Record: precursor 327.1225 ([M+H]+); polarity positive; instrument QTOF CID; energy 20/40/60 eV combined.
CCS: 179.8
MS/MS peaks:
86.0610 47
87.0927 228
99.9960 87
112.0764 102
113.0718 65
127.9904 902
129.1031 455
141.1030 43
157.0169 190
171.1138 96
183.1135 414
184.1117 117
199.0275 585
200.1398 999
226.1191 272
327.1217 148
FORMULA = C14H19ClN4O3
SMILES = CC(=O)N1CCN(C(=O)CCNC(=O)c2cc(Cl)c[nH]2)CC1
